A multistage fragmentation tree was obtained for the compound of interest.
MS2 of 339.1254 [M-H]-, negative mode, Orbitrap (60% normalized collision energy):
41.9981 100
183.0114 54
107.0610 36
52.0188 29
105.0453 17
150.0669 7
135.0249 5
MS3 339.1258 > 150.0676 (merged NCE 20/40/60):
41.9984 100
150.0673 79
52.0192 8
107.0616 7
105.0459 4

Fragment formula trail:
C18H16FN4O2- -(C11H8FNO)-> C7H8N3O-
Question: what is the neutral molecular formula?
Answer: C18H17FN4O2
Question: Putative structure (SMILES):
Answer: O=C(NCCc1coc(-c2ccc(F)cc2)n1)c1n[nH]c2c1CCC2
